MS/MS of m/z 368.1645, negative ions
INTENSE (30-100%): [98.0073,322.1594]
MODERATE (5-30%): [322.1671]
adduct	[M+HCOO]-
formula	C16H25N3O2S
smiles	Cc1nscc1C(=O)NCC1(N2CCCCC2)CCOCC1
instrument	Bruker timsTOF Pro 2
collision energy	40 eV
ccs	187.6
